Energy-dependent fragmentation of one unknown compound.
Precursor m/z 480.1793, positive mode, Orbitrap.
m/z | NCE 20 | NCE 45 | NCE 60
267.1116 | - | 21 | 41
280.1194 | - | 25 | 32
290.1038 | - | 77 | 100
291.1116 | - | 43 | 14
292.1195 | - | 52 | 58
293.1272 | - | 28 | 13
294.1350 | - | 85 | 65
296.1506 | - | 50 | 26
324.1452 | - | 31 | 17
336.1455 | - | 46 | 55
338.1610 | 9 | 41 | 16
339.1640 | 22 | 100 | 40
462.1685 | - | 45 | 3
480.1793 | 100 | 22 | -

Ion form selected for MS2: [M+H]+. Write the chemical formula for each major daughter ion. 462.1685 C25H25ClN5O2+; 338.1610 C18H20N5O2+; 336.1455 C18H18N5O2+; 324.1452 C17H18N5O2+; 296.1506 C16H18N5O+; 294.1350 C16H16N5O+; 280.1194 C15H14N5O+. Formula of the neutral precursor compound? C25H26ClN5O3. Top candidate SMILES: Cc1cc(N2CCOCC2)cc2[nH]c(-c3c(NCC(O)c4cccc(Cl)c4)cc[nH]c3=O)nc12.
